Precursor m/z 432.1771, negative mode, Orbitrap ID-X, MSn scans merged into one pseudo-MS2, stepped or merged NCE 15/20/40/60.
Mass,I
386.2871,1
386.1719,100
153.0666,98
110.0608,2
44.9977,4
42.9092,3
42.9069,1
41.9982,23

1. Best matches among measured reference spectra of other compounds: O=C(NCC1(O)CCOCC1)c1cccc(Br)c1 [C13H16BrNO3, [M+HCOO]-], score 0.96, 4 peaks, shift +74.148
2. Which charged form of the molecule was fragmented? [M+HCOO]-
3. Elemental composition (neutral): C20H25N3O5
4. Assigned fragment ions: 386.1719 C20H24N3O5-; 153.0666 C7H9N2O2-; 41.9982 CNO-
5. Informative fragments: 41.9982 = cyanate
6. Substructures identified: amide, imide, urea, benzene ring
7. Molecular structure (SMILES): O=C(CCN1C(=O)NC2(CCCC2)C1=O)NCCc1ccc2c(c1)OCCO2
